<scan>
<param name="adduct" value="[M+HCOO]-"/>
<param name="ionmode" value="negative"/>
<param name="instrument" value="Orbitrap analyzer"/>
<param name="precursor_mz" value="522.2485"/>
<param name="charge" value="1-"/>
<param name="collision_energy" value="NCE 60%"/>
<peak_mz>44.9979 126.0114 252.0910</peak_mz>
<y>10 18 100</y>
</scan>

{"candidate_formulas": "C24H36ClN5O3 (-0.8 ppm), C14H36FN9O6S (+2.0 ppm), C19H38F3N3O5S (+3.9 ppm); 74 CHNOPSFCl formulas within 5 ppm", "formula": "C24H36ClN5O3", "fragments": "252.0910 C12H15ClN3O-; 126.0114 C6H5ClN-", "smiles": "C(C(=O)Nc1ccccc1Cl)N1CCN(C(=O)NC2CCN(C(=O)C(CC)CC)CC2)CC1"}
